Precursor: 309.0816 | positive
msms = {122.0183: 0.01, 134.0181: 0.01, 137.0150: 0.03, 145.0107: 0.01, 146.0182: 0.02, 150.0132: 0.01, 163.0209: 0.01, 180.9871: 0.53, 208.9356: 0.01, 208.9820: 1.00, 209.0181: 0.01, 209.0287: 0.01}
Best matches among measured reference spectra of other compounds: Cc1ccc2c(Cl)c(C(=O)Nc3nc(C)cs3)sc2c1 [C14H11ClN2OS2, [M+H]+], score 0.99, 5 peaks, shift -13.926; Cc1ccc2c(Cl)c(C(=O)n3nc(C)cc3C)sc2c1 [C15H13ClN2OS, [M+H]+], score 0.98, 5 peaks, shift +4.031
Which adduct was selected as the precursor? [M+H]+
Exact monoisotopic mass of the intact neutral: 308.0750
Which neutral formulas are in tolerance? C13H19ClFO3P (-0.4 ppm), C11H15F2N2O4P (+1.9 ppm), C15H17ClN2OS (-2.2 ppm), C12H20O5S2 (-2.9 ppm), C16H12N4OS (+3.7 ppm); 35 CHNOPSFCl formulas within 5 ppm
Identify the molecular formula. C15H17ClN2OS
Putative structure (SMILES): Cc1ccc2c(Cl)c(C(=O)N3CCN(C)CC3)sc2c1
MS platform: Orbitrap ID-X
CE: 60% (normalized)
